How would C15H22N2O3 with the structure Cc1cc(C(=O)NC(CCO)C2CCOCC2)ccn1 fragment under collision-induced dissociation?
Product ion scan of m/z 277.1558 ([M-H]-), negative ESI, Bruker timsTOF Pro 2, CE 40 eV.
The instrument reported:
92.0507|100 (C6H6N-) / 110.0617|40 (C6H8NO-) / 135.0560|74 (C7H7N2O-) / 140.0708|20 (C7H10NO2-) / 148.0764|7 (C9H10NO-) / 161.0714|10 (C9H9N2O-) / 231.1134|7 (C13H15N2O2-) / 277.1550|15 (C15H21N2O3-).
CCS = 170.8
